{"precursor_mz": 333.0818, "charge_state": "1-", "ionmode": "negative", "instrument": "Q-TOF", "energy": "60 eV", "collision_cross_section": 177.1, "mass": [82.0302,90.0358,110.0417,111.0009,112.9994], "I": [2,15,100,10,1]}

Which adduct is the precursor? [M-H]-. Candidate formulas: C17H16ClFN2O2 (+1.9 ppm), C19H15N2O2P (+5.9 ppm), C13H12ClFN8 (+10.0 ppm); 89 CHNOPSFCl formulas within 10 ppm. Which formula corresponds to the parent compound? C17H16ClFN2O2. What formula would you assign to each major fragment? 111.0009 C6H4Cl-; 110.0417 C6H5FN-. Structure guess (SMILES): O=C(CCCNC(=O)c1ccc(Cl)cc1)Nc1ccc(F)cc1.
